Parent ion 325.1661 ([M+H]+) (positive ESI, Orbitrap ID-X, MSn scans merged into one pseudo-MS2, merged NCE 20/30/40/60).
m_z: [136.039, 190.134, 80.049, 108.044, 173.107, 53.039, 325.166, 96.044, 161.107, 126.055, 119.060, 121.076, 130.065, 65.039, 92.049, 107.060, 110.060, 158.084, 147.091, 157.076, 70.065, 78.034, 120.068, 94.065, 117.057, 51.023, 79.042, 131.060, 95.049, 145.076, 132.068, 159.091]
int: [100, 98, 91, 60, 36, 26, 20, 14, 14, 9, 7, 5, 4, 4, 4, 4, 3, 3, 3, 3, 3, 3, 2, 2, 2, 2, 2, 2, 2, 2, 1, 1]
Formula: C18H20N4O2
Fragments: 190.134 C11H16N3+; 173.107 C11H13N2+; 161.107 C10H13N2+; 136.039 C7H6NO2+; 108.044 C6H6NO+; 96.044 C5H6NO+; 80.049 C5H6N+; 53.039 C4H5+
Smiles: O=C(Cn1ccccc1=O)N1Cc2ncccc2N2CCCC2C1
